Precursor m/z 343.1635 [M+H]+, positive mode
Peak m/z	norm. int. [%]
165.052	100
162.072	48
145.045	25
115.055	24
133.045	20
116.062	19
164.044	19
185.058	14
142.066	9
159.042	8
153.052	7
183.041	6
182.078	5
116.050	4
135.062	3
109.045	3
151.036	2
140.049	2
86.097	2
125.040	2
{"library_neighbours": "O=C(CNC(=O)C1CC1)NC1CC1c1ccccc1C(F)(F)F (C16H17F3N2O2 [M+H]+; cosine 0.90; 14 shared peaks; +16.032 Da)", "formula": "C17H21F3N2O2", "smiles": "CCC(C)C(=O)NCC(=O)NC1CC1c1ccccc1C(F)(F)F", "instrument": "Bruker timsTOF Pro 2", "collision_energy": "60 eV", "ccs": "253.9"}
